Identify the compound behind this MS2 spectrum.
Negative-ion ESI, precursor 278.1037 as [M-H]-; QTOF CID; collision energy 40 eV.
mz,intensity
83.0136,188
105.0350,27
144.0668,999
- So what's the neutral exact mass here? 279.1107
- Give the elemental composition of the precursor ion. C14H16NO5-
- Identify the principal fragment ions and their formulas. 144.0668 C6H10NO3-, 83.0136 C4H3O2-
- Give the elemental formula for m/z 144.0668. C6H10NO3-
- Going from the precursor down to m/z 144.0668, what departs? C8H6O2
- Which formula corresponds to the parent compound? C14H17NO5
- What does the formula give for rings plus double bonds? 7
- Functional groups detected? carboxylic acid, amide, phenol, benzene ring, morpholine
- What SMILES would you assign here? O=C(O)CC1COCCN1C(=O)Cc1ccc(O)cc1
- What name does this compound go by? 2-{4-[2-(4-hydroxyphenyl)acetyl]morpholin-3-yl}acetic acid
